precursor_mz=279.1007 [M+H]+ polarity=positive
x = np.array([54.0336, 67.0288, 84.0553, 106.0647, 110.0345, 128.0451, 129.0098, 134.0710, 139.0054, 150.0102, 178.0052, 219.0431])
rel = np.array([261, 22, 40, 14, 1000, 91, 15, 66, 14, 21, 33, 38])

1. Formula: C13H15ClN4O
2. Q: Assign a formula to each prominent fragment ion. 134.0710 C7H8N3+; 110.0345 C4H4N3O+; 84.0553 C3H6N3+
3. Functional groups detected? amide, benzene ring, pyrazole, aryl chloride
4. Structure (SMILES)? CC(C)n1ncc(C(=O)Nc2ccc(Cl)cc2)c1N
5. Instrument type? Orbitrap ID-X
6. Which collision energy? NCE 60%
